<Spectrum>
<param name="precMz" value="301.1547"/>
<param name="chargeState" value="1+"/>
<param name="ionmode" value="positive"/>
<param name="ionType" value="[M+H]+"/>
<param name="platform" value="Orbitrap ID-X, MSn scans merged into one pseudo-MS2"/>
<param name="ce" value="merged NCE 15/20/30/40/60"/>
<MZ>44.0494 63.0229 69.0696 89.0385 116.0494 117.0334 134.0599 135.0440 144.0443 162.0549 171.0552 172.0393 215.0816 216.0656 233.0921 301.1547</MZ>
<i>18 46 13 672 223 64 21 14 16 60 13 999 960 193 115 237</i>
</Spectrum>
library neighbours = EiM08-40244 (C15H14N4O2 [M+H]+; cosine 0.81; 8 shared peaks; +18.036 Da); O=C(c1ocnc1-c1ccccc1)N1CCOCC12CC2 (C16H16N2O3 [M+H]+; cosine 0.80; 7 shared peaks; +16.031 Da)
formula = C17H20N2O3
smiles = CCC1(C)COCCN1C(=O)c1ccc(-c2cnco2)cc1
name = 3-ethyl-3-methyl-4-[4-(1,3-oxazol-5-yl)benzoyl]morpholine
